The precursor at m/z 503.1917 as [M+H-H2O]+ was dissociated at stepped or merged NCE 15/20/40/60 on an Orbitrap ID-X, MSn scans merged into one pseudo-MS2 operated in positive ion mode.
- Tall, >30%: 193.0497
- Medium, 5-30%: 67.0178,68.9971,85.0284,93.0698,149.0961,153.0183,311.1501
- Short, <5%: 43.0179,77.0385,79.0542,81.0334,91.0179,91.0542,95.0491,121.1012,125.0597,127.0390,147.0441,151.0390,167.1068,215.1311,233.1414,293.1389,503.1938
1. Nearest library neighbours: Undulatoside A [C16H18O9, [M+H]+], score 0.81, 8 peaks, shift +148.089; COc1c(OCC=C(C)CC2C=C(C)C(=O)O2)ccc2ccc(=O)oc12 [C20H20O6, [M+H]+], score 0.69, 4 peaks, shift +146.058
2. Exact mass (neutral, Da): 520.1945
3. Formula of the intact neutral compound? C26H32O11
4. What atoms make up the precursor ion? C26H31O10+
5. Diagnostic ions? 153.0183 = flavonoid A-ring RDA ion (1,3A+); 77.0385 = phenyl
6. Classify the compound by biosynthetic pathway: Polyketides > Chromanes
7. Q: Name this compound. cypellocarpin C
8. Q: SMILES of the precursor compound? Cc1cc(=O)c2c(O)cc(OC3OC(COC(=O)C4=CCC(C(C)(C)O)CC4)C(O)C(O)C3O)cc2o1
